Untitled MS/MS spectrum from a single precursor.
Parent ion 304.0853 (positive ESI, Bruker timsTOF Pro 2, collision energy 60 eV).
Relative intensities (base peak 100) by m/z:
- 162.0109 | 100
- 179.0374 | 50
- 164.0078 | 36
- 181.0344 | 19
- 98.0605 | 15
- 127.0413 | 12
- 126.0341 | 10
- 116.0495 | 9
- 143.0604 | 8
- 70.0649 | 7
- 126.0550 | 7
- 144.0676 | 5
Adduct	[M+H]+
Formula	C15H14ClN3O2
Groups	amide, lactam, benzene ring, pyridine, aryl chloride
Smiles	O=C1CC(C(=O)Nc2ccc3cccc(Cl)c3n2)CCN1
Name	N-(8-chloroquinolin-2-yl)-2-oxopiperidine-4-carboxamide
